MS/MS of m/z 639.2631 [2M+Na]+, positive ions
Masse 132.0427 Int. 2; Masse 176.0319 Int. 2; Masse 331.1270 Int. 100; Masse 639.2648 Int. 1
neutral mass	308.1372
formula	C15H20N2O5
precursor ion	C30H40N4NaO10+
fragments	331.1270 C15H20N2NaO5+
smiles	COc1cccnc1C(=O)NCC(C(=O)O)C1CCOCC1
instrument	Bruker timsTOF Pro 2
collision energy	20/40/60 eV combined
ccs	245.9
